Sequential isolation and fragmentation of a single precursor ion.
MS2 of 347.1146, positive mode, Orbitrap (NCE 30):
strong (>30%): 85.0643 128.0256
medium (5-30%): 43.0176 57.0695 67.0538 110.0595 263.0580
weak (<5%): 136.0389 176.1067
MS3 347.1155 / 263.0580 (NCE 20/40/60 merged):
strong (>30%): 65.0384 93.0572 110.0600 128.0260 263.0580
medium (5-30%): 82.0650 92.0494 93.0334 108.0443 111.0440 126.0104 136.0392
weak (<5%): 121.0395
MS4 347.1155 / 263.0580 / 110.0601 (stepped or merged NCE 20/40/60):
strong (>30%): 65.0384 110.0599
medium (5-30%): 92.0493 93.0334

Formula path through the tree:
C18H20ClN2O3+, minus C5H8O gives C13H12ClN2O2+, minus C7H4ClNO gives C6H8NO+
What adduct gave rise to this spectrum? [M+H]+. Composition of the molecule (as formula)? C18H19ClN2O3. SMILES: O=C(Nc1ccc(Cl)cc1)Nc1cccc(OCC2CCCO2)c1. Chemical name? N-(4-chlorophenyl)-N'-[3-(tetrahydro-2-furanylmethoxy)phenyl]urea.
